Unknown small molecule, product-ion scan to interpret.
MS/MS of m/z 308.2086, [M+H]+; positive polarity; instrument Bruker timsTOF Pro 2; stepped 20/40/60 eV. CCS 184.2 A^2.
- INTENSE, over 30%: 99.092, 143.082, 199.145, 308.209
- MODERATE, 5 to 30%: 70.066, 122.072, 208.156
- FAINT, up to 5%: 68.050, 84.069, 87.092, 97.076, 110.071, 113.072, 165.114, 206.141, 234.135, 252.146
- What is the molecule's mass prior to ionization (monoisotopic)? 307.2008
- Assignment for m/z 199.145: C10H19N2O2+
- Which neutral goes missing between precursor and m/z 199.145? C5H7N3
- State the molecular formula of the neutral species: C15H25N5O2
- Ring/double-bond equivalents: 6
- What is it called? 2-methylpropyl 4-[(3-cyclopropyl-1H-1,2,4-triazol-5-yl)methyl]piperazine-1-carboxylate
- Structure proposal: CC(C)COC(=O)N1CCN(Cc2nc(C3CC3)n[nH]2)CC1
